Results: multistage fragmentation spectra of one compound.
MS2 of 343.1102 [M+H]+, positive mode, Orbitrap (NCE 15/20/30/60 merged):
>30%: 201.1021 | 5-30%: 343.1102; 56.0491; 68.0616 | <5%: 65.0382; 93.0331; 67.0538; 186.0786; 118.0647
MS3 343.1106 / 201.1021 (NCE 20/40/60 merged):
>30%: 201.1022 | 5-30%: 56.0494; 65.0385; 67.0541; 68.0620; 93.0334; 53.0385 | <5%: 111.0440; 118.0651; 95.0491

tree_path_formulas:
C18H19N2O3S+, minus C6H6O2S gives C12H13N2O+
- Which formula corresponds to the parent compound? C18H18N2O3S
- Compound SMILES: Cc1c(CS(=O)(=O)c2ccccc2)c(=O)n(-c2ccccc2)n1C
